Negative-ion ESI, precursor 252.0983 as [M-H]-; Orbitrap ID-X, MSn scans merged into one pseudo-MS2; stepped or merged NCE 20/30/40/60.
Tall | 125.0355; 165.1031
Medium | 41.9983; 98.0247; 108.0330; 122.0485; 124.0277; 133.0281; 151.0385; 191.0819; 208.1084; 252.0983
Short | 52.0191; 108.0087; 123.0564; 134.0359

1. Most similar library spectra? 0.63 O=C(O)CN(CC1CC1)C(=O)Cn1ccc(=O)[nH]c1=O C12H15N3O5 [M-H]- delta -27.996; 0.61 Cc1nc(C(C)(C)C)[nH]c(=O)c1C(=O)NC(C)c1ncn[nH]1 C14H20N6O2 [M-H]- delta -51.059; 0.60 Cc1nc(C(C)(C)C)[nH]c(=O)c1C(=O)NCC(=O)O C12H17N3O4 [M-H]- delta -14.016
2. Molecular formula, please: C11H15N3O4
3. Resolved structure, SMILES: CC(C)CC(NC(=O)c1ccc(=O)[nH]n1)C(=O)O
